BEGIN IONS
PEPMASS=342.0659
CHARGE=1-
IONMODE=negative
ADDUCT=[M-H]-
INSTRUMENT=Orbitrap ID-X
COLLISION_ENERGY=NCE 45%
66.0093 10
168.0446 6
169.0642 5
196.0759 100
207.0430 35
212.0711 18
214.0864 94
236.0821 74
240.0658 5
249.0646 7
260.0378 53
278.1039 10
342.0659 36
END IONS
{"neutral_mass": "343.0739", "precursor_ion": "C15H12N5O3S-", "fragments": "260.0378 C13H10NO3S-; 196.0759 C13H10NO-; 66.0093 C2N3-", "formula": "C15H13N5O3S", "rdbe": "12", "groups": "lactam; aniline nitrogen; sulfonamide; benzene ring", "name": "1-ethyl-2-oxo-N-(1H-1,2,4-triazol-3-yl)-1,2-dihydrobenzo[cd]indole-6-sulfonamide", "smiles": "CCN1C(=O)c2cccc3c(S(=O)(=O)Nc4ncn[nH]4)ccc1c23"}
